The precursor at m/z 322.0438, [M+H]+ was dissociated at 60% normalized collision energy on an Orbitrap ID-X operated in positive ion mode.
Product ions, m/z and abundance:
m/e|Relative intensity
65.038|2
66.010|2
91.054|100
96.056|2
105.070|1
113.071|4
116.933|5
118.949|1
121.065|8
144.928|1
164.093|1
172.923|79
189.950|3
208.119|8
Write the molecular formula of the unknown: C15H16BrNO2. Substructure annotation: amide, benzene ring, furan, aryl bromide. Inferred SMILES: O=C(NCCCCc1ccccc1)c1ccc(Br)o1.
